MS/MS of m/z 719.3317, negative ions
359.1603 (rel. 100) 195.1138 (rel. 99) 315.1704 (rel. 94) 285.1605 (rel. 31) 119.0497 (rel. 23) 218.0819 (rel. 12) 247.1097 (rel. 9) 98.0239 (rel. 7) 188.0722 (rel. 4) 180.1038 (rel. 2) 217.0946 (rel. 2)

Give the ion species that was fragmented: [2M-H]-. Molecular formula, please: C19H24N2O5. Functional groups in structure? carboxylic acid; amide; lactam; methoxy; benzene ring. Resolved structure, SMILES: COc1ccc(CNC(=O)C2CC(=O)N(C3CCCC3)C2)cc1C(=O)O. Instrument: Bruker timsTOF Pro 2. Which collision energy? 40 eV. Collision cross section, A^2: 262.4.
